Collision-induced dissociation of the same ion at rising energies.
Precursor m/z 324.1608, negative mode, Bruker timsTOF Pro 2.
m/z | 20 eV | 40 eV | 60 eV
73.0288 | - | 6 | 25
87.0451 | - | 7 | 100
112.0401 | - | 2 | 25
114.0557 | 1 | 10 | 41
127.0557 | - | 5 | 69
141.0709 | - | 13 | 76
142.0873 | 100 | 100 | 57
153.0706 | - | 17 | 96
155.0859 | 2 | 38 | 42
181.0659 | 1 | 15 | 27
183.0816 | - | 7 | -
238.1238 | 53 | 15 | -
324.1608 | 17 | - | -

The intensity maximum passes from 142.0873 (C7H12NO2-) at low energy to 87.0451 (C4H7O2-) at high energy.
Question: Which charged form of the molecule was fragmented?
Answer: [M-H]-
Question: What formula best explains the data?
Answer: C20H23NO3
Question: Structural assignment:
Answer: CC(CN(C(=O)CCc1ccc2ccccc2c1)C1CC1)C(=O)O
